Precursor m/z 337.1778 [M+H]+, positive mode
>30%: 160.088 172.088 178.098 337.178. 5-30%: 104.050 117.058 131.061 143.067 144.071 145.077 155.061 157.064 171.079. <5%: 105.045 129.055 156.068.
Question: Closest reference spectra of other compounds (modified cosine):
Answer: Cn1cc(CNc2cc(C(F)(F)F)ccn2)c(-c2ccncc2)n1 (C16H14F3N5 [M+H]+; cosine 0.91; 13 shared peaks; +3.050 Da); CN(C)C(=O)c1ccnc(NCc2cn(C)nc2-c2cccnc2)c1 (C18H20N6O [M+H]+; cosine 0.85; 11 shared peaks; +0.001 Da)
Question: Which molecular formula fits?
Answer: C18H20N6O
Question: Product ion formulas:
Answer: 178.098 C9H12N3O+; 172.088 C10H10N3+; 160.088 C9H10N3+
Question: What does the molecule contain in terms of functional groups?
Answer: amide; pyridine; pyrazole
Question: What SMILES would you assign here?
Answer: CN(C)C(=O)c1ccnc(NCc2cn(C)nc2-c2ccncc2)c1
Question: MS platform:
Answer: Bruker timsTOF Pro 2
Question: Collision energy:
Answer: stepped 20/40/60 eV
Question: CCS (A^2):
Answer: 174.1
